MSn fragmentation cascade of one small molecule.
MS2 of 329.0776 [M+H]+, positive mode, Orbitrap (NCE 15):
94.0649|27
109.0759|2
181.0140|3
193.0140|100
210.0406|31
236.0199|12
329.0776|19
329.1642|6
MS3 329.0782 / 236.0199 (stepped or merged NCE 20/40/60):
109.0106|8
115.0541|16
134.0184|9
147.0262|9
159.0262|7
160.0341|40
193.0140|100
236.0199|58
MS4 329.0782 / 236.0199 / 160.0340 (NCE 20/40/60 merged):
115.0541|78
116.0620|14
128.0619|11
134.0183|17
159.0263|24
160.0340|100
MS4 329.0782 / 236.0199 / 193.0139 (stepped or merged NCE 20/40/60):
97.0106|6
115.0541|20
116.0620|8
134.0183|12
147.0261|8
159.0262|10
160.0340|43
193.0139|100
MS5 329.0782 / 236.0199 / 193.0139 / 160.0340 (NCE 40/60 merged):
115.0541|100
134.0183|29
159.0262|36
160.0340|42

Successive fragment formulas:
C17H17N2OS2+, minus C6H7N gives C11H10NOS2+, minus CHNO gives C10H9S2+, minus HS gives C10H8S+
What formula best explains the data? C17H16N2OS2. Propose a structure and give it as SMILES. C(=O)(NCCc1ccc(-c2cccs2)s1)Nc1ccccc1.
